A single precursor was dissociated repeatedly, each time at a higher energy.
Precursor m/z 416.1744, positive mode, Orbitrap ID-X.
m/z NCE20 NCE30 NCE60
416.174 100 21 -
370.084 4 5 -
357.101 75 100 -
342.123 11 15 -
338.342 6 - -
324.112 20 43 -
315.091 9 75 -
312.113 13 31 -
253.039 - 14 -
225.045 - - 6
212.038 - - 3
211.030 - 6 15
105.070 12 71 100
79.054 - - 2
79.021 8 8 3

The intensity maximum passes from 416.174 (C20H26N5O3S+) at low energy to 105.070 (C8H9+) at high energy.
{"adduct": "[M+H]+", "fragments": "357.101 C17H17N4O3S+; 324.112 C13H18N5O3S+; 315.091 C15H15N4O2S+; 312.113 C12H18N5O3S+; 253.039 C9H9N4O3S+; 105.070 C8H9+", "formula": "C20H25N5O3S", "smiles": "Cn1c(SCC(=O)NCCC)nc2c1c(=O)n(Cc1ccc(C)cc1)c(=O)n2C"}
